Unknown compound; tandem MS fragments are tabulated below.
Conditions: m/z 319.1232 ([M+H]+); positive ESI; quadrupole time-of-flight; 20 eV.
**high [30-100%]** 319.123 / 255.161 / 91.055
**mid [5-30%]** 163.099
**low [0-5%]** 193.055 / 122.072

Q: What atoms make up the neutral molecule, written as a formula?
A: C15H18N4O2S
Q: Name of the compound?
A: 2-(4-phenylmethanesulfonylpiperazin-1-yl)pyrazine
Q: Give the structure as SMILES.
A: O=S(=O)(Cc1ccccc1)N1CCN(c2cnccn2)CC1
